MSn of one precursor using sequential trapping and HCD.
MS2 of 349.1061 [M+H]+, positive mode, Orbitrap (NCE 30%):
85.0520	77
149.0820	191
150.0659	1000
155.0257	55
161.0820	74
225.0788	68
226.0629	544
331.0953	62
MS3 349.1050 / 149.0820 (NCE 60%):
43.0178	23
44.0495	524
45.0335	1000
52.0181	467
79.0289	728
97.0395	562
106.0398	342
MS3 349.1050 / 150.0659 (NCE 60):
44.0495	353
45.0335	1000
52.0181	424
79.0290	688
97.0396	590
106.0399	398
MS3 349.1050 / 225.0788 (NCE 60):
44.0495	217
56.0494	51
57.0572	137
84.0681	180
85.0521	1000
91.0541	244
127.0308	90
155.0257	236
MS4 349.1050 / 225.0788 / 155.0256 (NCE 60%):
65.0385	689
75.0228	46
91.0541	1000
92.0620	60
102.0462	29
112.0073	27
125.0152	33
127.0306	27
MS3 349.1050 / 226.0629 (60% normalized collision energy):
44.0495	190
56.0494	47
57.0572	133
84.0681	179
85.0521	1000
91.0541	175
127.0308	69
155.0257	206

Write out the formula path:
C16H18ClN4O3+, minus C9H9ClO3 gives C7H9N4+
C16H18ClN4O3+, minus C9H10ClNO2 gives C7H8N3O+
C16H18ClN4O3+, minus C5H4N2O2 gives C11H14ClN2O+, minus C3H6N2 gives C8H8ClO+
C16H18ClN4O3+, minus C5H5N3O gives C11H13ClNO2+
1. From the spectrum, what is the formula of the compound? C16H17ClN4O3
2. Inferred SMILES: Cc1cc(OCC(=O)NCCNC(=O)c2cnccn2)ccc1Cl
